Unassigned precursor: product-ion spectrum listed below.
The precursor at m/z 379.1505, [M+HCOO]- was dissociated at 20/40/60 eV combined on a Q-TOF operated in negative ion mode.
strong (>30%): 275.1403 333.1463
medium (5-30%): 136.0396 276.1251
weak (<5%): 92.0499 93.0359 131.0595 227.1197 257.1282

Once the [M+HCOO]- adduct is accounted for, M = 379.1505 - 44.9982 = 334.1523 Da.
Taking C17H22N2O5 from the 49 candidates at 10 ppm (-1.7 ppm error, RDBE 8).
Explained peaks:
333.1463 C17H21N2O5-, loss of formic acid from the adduct (CH2O2)
276.1251 C15H18NO4-, loss of C3H5NO3
275.1403 C15H19N2O3-, loss of C3H4O4
136.0396 C7H6NO2-, loss of C11H17NO5
92.0499 C6H6N-, loss of C12H17NO7
Identified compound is 2-(3-{1,8-dioxa-4-azaspiro[5.5]undecane-4-carbonyl}phenoxy)acetamide; C17H22N2O5; NC(=O)COc1cccc(C(=O)N2CCOC3(CCCOC3)C2)c1
